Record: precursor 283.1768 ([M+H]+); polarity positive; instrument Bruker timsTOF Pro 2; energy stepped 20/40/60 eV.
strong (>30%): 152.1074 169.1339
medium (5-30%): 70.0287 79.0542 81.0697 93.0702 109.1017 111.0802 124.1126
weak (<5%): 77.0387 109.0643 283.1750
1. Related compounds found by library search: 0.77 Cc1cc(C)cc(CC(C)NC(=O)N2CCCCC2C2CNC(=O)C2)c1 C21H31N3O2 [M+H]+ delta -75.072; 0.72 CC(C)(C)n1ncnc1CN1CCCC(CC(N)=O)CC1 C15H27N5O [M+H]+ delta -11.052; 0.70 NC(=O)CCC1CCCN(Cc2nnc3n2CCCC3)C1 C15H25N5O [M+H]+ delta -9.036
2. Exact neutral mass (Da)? 282.1692
3. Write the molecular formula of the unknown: C13H22N4O3
4. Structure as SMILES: COCc1noc(C(C)NC2CCCCC2C(N)=O)n1
